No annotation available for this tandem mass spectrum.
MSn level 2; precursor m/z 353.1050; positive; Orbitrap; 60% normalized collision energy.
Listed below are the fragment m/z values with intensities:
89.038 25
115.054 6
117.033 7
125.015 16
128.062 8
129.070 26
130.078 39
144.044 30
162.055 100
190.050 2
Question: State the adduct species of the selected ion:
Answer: [M+H]+
Question: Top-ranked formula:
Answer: C20H17ClN2O2
Question: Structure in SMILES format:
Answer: O=C(NC1CC(c2cccc(Cl)c2)C1)c1cc2ccccc2c(=O)[nH]1
